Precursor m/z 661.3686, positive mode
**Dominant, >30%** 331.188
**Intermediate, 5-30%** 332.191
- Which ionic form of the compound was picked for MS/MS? [2M+H]+
- what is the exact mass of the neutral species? 330.1804
- Suggest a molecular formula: C16H22N6O2
- Which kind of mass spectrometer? Bruker timsTOF Pro 2
- Collision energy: 20 eV
- Collision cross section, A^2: 262.9
